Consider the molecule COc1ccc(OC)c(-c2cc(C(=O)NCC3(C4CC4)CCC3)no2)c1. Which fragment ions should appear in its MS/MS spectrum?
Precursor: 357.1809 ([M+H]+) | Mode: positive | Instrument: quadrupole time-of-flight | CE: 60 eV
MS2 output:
strong (>30%): 77.040 89.040 91.055 108.058 109.102 116.051 117.058 121.066 133.054 136.053 146.061 149.061 162.056
medium (5-30%): 78.048 79.056 81.071 132.045 145.053
CCS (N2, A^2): 191.5
